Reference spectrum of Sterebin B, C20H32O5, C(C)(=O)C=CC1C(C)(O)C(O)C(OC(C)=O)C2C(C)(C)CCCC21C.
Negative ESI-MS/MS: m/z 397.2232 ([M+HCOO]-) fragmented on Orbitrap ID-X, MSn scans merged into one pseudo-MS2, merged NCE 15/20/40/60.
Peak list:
pk 44.9978 999 (CHO2-); pk 59.0135 35 (C2H3O2-); pk 71.0137 47 (C3H3O2-); pk 73.0293 138 (C3H5O2-); pk 125.0607 45 (C7H9O2-); pk 277.1793 108 (C17H25O3-); pk 351.2152 306 (C20H31O5-); pk 397.2212 87
